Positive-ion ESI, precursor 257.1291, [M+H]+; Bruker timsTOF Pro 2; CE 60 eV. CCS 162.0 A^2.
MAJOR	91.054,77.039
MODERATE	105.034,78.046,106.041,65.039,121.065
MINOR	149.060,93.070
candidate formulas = C10H19F3N2S (-1.1 ppm), C15H16N2O2 (+2.5 ppm), C13H21O3P (-3.9 ppm), C10H22FO4P (-8.4 ppm), C11H22ClFO3 (-9.1 ppm); 18 CHNOPSFCl formulas within 10 ppm
formula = C15H16N2O2
precursor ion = C15H17N2O2+
smiles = COc1cc(C(=O)NCc2ccccn2)ccc1C
